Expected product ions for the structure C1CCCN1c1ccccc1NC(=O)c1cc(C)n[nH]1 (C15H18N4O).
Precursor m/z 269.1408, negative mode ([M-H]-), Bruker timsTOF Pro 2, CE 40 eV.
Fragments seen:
Peak m/z	Intensity	ion
81.0465	1.00	C4H5N2-
131.0617	0.05	C8H7N2-
133.0397	0.03	C7H5N2O-
185.1080	0.08
198.0671	0.17	C11H8N3O-
269.1397	0.09	C15H17N4O-
CCS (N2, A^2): 167.8
